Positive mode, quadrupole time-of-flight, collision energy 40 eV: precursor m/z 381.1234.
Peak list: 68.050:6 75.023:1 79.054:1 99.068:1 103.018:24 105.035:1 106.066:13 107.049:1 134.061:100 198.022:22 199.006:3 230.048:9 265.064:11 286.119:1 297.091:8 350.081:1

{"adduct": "[M+H]+", "neutral_mass": "380.1154", "precursor_ion": "C16H21N4O5S+", "fragments": "297.091 C13H17N2O4S+, 265.064 C12H13N2O3S+, 198.022 C8H8NO3S+, 134.061 C8H8NO+, 106.066 C7H8N+, 103.018 C7H3O+, 68.050 C4H6N+", "formula": "C16H20N4O5S", "rdbe": "9", "groups": "amide; methoxy; sulfonamide; benzene ring; pyrrolidine", "smiles": "CNC(=O)c1ccc(S(=O)(=O)N2CC(OC)CC2c2nc(C)no2)cc1"}
